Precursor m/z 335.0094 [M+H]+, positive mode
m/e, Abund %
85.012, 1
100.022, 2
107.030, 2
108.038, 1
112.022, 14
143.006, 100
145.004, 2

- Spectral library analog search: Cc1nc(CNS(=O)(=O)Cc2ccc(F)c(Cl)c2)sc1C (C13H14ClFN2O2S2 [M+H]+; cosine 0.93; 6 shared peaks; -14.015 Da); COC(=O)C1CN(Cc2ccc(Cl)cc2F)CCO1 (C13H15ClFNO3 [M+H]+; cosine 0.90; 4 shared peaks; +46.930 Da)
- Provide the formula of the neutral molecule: C12H12ClFN2O2S2
- Assign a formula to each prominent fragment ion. 143.006 C7H5ClF+
- Connectivity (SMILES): c1nc(CNS(=O)(=O)Cc2cc(Cl)ccc2F)sc1C
- Give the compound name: 1-(5-chloro-2-fluorophenyl)-N-[(5-methyl-1,3-thiazol-2-yl)methyl]methanesulfonamide
- MS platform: Bruker timsTOF Pro 2
- Collision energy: 40 eV
- Collision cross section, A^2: 171.3
